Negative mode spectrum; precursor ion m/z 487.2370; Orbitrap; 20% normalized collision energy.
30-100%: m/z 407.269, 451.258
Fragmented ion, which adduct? [M+Cl]-
Deduce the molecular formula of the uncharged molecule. C27H36N2O4
Assigned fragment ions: 451.258 C27H35N2O4-; 407.269 C26H35N2O2-
Which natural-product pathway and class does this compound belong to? Terpenoids > Diterpenoids
Identify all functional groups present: carboxylic acid; amide; aniline nitrogen; benzene ring; piperidine
Can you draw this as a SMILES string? CCOc1cc(CC(=O)NC(CC(C)C)c2ccccc2N2CCCCC2)ccc1C(=O)O
Name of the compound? Repaglinide
